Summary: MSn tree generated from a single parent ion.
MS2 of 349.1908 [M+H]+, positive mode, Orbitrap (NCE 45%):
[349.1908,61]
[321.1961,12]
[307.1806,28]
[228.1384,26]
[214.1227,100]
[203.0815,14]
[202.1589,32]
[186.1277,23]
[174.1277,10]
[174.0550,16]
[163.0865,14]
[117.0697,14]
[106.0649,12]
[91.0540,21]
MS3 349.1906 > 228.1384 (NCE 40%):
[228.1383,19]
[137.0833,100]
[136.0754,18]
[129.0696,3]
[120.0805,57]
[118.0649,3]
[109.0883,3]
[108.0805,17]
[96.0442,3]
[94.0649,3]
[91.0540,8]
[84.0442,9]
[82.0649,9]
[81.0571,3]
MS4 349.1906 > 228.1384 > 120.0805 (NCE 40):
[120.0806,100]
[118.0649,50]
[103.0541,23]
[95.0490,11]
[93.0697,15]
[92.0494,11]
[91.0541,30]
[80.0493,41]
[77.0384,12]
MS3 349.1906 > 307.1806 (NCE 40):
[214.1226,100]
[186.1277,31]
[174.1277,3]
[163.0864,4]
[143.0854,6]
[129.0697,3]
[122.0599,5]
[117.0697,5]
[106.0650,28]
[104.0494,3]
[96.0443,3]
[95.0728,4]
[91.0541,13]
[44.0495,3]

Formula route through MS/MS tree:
C22H25N2O2+ -(C7H7NO)-> C15H18NO+ -(C7H8O)-> C8H10N+
C22H25N2O2+ -(C2H2O)-> C20H23N2O+
{"formula": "C22H24N2O2", "smiles": "c1ccc(CC2CCN(C3CC(=O)N(c4ccccc4)C3=O)CC2)cc1"}
